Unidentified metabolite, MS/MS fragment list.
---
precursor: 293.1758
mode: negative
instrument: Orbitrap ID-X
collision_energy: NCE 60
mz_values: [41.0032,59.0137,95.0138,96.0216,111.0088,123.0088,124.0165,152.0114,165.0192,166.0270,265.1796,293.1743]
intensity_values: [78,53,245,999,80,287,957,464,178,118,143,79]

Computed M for [M-H]-: 293.1758 + 1.0073 = 294.1831
5 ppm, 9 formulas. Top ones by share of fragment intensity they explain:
C17H26O4 -0.1 ppm, 96%
C15H28F2OS +0.6 ppm, 60%
C10H26N6O2S -2.4 ppm, 31%
C11H27N4O3P +3.4 ppm, 35%
Evidence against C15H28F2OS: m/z 96.0216 is matched only by C5H4O2- from C17H26O4.
Consensus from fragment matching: C17H26O4 (-0.1 ppm error, RDBE 5).
Main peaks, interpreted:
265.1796 C16H25O3-, loss of carbon monoxide (CO)
165.0192 C8H5O4-, loss of C9H20
152.0114 C7H4O4-, loss of C10H21
124.0165 C6H4O3-, loss of C11H21O
123.0088 C6H3O3-, loss of C11H22O
96.0216 C5H4O2-, loss of C12H21O2
95.0138 C5H3O2-, loss of C12H22O2
Fragment-to-structure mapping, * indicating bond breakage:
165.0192 *CCC1=C(O)C(=O)C=C(O)C1=O
152.0114 *CC1=C(O)C(=O)C=C(O)C1=O
Natural-product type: Polyketides / Aromatic polyketides
Genus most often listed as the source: Embelia
Answer: Embelin; C17H26O4; CCCCCCCCCCCC1=C(O)C(=O)C=C(O)C1=O
